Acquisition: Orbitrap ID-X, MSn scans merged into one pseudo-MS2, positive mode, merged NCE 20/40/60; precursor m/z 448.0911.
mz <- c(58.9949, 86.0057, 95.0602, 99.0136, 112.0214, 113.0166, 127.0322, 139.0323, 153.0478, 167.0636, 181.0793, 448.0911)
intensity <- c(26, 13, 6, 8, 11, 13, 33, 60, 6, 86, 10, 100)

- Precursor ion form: [M+H]+
- MONOISOTOPIC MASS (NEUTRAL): 447.0842
- Anyone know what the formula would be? C21H22ClN3O2S2
- Assign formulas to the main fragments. 167.0636 C8H11N2S+, 139.0323 C6H7N2S+, 127.0322 C5H7N2S+
- Please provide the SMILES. O=S(=O)(NCC1CCCN(c2nccs2)C1)c1cccc(-c2ccc(Cl)cc2)c1
